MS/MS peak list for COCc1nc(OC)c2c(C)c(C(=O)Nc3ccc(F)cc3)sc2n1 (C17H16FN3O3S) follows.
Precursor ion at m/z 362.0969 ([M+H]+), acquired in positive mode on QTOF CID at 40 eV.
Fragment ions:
M/Z	intensity %	assignment
124.056	2
163.033	6
177.012	21
191.028	3	C9H7N2OS+
192.036	9	C9H8N2OS+
220.031	100
222.028	6
330.071	2	C16H13FN3O2S+
